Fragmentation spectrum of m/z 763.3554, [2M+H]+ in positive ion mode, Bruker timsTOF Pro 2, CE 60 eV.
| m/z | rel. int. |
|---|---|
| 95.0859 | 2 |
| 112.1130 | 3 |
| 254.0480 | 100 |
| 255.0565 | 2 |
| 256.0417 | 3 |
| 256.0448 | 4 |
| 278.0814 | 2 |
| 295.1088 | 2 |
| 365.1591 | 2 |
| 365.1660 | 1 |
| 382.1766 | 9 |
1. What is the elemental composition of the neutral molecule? C18H27N3O4S
2. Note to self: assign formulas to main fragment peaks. 254.0480 C11H12NO4S+
3. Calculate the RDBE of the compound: 7
4. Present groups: amide; primary amine; sulfonamide; benzene ring; piperidine; morpholine
5. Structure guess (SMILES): c1(S(=O)(=O)N2CCC(N)C(C)(C)C2)ccccc1C(=O)N1CCOCC1
6. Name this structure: 3,3-dimethyl-1-[2-(morpholine-4-carbonyl)benzenesulfonyl]piperidin-4-amine
